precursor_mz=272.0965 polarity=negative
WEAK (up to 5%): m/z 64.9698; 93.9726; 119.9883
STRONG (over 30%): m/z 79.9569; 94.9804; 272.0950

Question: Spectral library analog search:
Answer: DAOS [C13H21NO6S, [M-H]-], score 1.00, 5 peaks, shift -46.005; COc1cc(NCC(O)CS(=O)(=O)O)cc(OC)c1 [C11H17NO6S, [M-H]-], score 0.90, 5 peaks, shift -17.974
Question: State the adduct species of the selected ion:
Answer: [M-H]-
Question: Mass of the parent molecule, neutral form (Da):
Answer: 273.1035
Question: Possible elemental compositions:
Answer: C12H19NO4S (+1.1 ppm), C12H17ClFN3O (-2.3 ppm), C9H20FNO5S (-3.1 ppm), C7H14F3N5O3 (-4.0 ppm), C7H20ClN5O2S (+4.2 ppm); 12 CHNOPSFCl formulas within 5 ppm
Question: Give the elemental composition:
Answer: C12H19NO4S
Question: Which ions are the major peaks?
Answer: 94.9804 CH3O3S-; 79.9569 O3S-
Question: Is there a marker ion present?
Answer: 79.9569 = SO3 radical anion
Question: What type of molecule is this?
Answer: Benzenoids > Benzene and substituted derivatives > Toluenes
Question: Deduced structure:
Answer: CCN(CC(O)CS(=O)(=O)O)c1cccc(C)c1
Question: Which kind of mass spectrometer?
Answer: Orbitrap ID-X
Question: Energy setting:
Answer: stepped or merged NCE 20/45/60
